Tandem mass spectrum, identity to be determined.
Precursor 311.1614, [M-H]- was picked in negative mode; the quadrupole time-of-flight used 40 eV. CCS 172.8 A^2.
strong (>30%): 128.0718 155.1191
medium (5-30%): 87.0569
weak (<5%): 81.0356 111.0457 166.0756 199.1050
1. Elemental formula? C15H24N2O5
2. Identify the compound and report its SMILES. CN(CC(=O)N1CCCC(C(=O)O)C1)C(=O)CC1CCCO1
3. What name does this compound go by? 1-{2-[N-methyl-2-(oxolan-2-yl)acetamido]acetyl}piperidine-3-carboxylic acid
